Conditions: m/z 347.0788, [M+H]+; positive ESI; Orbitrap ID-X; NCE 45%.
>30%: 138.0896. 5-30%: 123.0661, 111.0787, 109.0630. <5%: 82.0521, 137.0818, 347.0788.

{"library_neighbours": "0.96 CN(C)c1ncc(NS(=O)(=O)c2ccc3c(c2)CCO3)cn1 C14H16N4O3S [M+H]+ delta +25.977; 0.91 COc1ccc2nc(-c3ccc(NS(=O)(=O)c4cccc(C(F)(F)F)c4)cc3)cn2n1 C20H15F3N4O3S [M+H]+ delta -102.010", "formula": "C13H13F3N4O2S", "smiles": "CN(C)c1ncc(NS(=O)(=O)c2cccc(C(F)(F)F)c2)cn1"}
